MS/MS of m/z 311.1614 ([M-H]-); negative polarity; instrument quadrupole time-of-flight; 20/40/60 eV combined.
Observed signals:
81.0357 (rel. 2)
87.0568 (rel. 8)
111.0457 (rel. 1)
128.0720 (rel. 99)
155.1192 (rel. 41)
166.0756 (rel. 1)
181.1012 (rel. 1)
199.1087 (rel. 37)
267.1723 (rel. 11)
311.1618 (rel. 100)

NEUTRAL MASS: 312.1685
PRECURSOR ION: C15H23N2O5-
FRAGMENTS: 199.1087 C9H15N2O3-, 155.1192 C8H15N2O-, 128.0720 C6H10NO2-
FORMULA: C15H24N2O5
RDBE: 5
GROUPS: carboxylic acid; amide; piperidine
NAME: 1-{2-[N-methyl-2-(oxolan-2-yl)acetamido]acetyl}piperidine-3-carboxylic acid
SMILES: CN(CC(=O)N1CCCC(C(=O)O)C1)C(=O)CC1CCCO1
